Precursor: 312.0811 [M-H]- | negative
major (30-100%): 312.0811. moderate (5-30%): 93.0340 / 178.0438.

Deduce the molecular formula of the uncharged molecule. C16H15N3O2S
Annotated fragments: 178.0438 C8H8N3S-, 93.0340 C6H5O-
Which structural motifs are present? amide; benzene ring; pyridine; thiazole
Can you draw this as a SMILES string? Cc1cc(C)c2sc(NC(=O)COc3ccccc3)nc2n1
MS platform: Orbitrap ID-X
Which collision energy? NCE 20%
